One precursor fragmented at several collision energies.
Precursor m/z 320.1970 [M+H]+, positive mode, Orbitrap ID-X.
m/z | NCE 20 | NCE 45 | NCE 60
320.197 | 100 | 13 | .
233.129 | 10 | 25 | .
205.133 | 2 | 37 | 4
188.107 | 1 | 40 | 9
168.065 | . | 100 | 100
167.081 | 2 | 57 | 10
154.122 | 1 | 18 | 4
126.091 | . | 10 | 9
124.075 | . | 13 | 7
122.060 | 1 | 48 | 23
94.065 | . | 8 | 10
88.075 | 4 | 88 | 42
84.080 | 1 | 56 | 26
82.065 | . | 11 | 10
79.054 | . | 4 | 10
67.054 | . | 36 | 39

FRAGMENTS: 233.129 C13H17N2O2+, 205.133 C12H17N2O+, 167.081 C8H11N2O2+, 154.122 C9H16NO+, 124.075 C7H10NO+, 122.060 C7H8NO+, 94.065 C6H8N+, 88.075 C4H10NO+
FORMULA: C17H25N3O3
SMILES: O=C(NCC1(N2CCOCC2)CCC1)c1noc2c1CCCC2
